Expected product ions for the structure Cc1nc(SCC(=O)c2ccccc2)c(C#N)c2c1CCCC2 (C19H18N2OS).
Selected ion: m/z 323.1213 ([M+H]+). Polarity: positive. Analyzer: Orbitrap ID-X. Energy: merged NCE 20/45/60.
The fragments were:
# over 30%
105.0333 323.1212
# 5 to 30%
91.0541 95.0490 203.0637 204.0716 217.0794 218.0872
# up to 5%
192.0840 205.0794 305.1106
